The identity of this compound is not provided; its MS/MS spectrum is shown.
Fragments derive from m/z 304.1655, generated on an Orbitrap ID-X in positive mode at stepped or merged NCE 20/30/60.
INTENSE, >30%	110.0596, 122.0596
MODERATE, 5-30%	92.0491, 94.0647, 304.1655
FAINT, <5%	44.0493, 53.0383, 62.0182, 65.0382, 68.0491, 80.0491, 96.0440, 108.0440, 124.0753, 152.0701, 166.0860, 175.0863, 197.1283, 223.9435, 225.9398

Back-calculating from [M+H]+, 304.1655 - 1.0073 yields a neutral mass of 303.1582 Da.
Note: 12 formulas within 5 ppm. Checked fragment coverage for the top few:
C16H21N3O3 -0.2 ppm, 97%
C9H21N9OS -2.5 ppm, 97%
C10H22N7O2P +3.2 ppm, 98%
C13H22FN3O4 -4.0 ppm, 97%
C9H18FN9O2 +4.9 ppm, 97%
Coverage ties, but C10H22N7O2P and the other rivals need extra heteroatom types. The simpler C16H21N3O3 is right (-0.2 ppm; RDBE 8).
MS2 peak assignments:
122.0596 C7H8NO+, loss of C9H14N2O2
110.0596 C6H8NO+, loss of C10H14N2O2
94.0647 C6H8N+, loss of C10H14N2O3
92.0491 C6H6N+, loss of C10H16N2O3
Cleaved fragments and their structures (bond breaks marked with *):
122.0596 *Cc1cccnc1OC
110.0596 *Cc1c(C)noc1C
94.0647 *Cc1cccnc1*
92.0491 *Cc1cccnc1*
Output: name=3-(3,5-DIMETHYL-1,2-OXAZOL-4-YL)-N-[(2-METHOXYPYRIDIN-3-YL)METHYL]-N-METHYLPROPANAMIDE; formula=C16H21N3O3; smiles=c1cnc(OC)c(CN(C)C(=O)CCc2c(C)noc2C)c1
